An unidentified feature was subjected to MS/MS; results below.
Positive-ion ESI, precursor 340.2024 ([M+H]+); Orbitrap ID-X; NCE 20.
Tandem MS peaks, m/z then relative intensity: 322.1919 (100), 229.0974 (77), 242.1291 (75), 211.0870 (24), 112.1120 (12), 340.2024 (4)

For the [M+H]+ case the neutral comes to 340.2024 - 1.0073 = 339.1951 Da.
Exam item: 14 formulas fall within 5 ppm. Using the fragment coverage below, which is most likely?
C12H27ClFN7O +0.5 ppm, 100%
C11H27FN7O2P +1.0 ppm, 100%
C20H25N3O2 +1.3 ppm, 100%
C10H23F2N9O2 +2.5 ppm, 100%
Parsimony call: C20H25N3O2 (+1.3 ppm, RDBE 10) beats C10H23F2N9O2, which covers the fragments equally but needs more heteroatom kinds.
My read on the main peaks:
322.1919 C20H24N3O+, loss of water (H2O)
242.1291 C14H16N3O+, loss of C6H10O
229.0974 C13H13N2O2+, loss of C7H13N
211.0870 C13H11N2O+, loss of C7H15NO
112.1120 C7H14N+, loss of C13H12N2O2
Putative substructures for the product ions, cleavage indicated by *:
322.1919 *C1(CN(C)C(=O)c2nn(-c3ccccc3)c3c2CCC3)CCCC1
242.1291 *N(C)C(=O)c1nn(-c2ccccc2)c2c1CCC2
211.0870 *C(=O)c1nn(-c2ccccc2)c2c1CCC2
112.1120 *N(C)CC1(*)CCCC1
With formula C20H25N3O2, the structure that explains the spectrum is CN(CC1(O)CCCC1)C(=O)c1nn(-c2ccccc2)c2c1CCC2.
